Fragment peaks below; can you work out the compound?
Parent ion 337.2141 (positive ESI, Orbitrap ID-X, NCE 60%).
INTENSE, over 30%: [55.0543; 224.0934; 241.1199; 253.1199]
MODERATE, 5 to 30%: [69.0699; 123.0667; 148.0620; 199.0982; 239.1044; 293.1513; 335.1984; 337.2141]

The [M+H]+ assignment implies a neutral mass of 337.2141 - 1.0073 = 336.2068 Da.
Got 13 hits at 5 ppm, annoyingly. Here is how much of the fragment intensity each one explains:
C16H33O5P +0.8 ppm, 63%
C21H27F3 +1.0 ppm, 63%
C19H24N6 +1.7 ppm, 100%
C15H29FN2O5 +2.3 ppm, 96%
C11H28N8O2S +3.7 ppm, 60%
Assigning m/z 148.0620 as C6H6N5+ works for C19H24N6; the same peak has no subformula in C15H29FN2O5.
Note: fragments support C19H24N6 best. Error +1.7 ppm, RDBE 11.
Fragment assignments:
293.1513 C16H17N6+, loss of C3H8
253.1199 C13H13N6+, loss of C6H12
241.1199 C12H13N6+, loss of C7H12
239.1044 C12H11N6+, loss of C7H14
224.0934 C12H10N5+, loss of C7H15N
199.0982 C11H11N4+, loss of C8H14N2
148.0620 C6H6N5+, loss of C13H19N
69.0699 C5H9+, loss of C14H16N6
55.0543 C4H7+, loss of C15H18N6
Confirmed: CC1CC(C)CN(c2nc(Nc3ccccc3)c3cnn(C)c3n2)C1 (C19H24N6).
